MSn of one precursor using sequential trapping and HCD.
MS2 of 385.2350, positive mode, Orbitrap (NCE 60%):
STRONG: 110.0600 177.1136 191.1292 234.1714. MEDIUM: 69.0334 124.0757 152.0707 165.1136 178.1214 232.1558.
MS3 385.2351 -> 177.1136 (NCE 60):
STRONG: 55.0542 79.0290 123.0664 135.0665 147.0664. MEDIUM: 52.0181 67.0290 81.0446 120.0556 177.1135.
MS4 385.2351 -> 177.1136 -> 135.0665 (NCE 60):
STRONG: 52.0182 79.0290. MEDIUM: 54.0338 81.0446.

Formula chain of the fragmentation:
C20H29N6O2+ -(C11H16N2O2)-> C9H13N4+ -(C3H6)-> C6H7N4+
Name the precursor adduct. [M+H]+. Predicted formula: C20H28N6O2. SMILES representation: CCC1CN2C=NC(N3CCN(C(=O)CCc4c(C)noc4C)CC3)=CC2=N1. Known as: 3-(3,5-DIMETHYL-1,2-OXAZOL-4-YL)-1-(4-{2-ETHYL-2H,3H-IMIDAZO[1,2-C]PYRIMIDIN-7-YL}PIPERAZIN-1-YL)PROPAN-1-ONE.
